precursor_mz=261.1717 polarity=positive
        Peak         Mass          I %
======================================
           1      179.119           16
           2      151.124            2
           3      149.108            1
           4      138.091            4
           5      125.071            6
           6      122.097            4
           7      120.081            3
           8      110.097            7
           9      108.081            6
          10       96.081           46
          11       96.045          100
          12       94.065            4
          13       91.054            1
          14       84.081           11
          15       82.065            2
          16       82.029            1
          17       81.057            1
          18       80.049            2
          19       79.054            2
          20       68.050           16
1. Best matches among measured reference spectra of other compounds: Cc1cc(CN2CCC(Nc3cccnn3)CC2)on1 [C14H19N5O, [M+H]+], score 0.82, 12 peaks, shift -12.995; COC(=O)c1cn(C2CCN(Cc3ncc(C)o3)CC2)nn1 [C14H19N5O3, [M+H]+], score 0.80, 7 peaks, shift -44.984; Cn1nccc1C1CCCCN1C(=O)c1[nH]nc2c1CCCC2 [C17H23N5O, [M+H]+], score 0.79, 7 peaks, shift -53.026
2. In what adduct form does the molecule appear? [M+H]+
3. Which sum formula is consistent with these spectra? C14H20N4O
4. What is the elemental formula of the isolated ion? C14H21N4O+
5. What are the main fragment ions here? 179.119 C10H15N2O+; 96.081 C6H10N+; 96.045 C5H6NO+; 84.081 C5H10N+; 68.050 C4H6N+
6. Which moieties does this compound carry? tertiary amine, pyrrolidine, pyrazole
7. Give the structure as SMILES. Cc1cnn(CC2CCCN2Cc2cc(C)no2)c1
8. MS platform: Bruker timsTOF Pro 2
9. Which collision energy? 40 eV
10. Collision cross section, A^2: 159.9
